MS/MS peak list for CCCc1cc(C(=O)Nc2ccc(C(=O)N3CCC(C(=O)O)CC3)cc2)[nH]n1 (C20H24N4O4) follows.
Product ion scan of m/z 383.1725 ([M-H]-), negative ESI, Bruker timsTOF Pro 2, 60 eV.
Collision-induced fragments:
```
109.074 18
109.077 24 [C6H9N2-]
116.049 12 [C8H6N-]
118.030 12 [C7H4NO-]
128.071 100 [C6H10NO2-]
185.106 34
227.119 14
229.096 15 [C13H13N2O2-]
```
CCS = 216.3
